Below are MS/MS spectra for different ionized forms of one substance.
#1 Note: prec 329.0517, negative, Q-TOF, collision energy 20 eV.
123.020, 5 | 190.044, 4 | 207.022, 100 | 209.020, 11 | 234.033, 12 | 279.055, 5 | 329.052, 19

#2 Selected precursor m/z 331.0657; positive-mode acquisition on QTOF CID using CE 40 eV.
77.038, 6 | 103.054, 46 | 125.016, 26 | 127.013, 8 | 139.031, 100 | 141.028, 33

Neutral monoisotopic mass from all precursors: 330.0590 from 329.0517 as [M-H]-; 330.0584 from 331.0657 as [M+H]+.
Which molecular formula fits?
C14H13ClF2N2O3
Exercise: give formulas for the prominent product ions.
from the [M+H]+ precursor, 139.031 C8H8Cl+, 103.054 C8H7+, 77.038 C6H5+
Top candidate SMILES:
C(CC(=O)Nc1c(OC(F)F)noc1C)c1ccccc1Cl
